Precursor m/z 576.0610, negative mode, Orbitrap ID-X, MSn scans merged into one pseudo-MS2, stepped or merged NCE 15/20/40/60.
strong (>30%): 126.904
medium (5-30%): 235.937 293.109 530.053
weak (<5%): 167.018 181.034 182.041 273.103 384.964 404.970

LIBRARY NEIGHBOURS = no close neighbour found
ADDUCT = [M+HCOO]-
FORMULA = C21H21F3IN3O2
CLASS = Benzene and substituted derivatives / Benzoic acids and derivatives
SMILES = O=C(c1ccc(F)c(F)c1Nc1ccc(I)cc1F)N1CC(O)(C2CCCCN2)C1
NAME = Cobimetinib
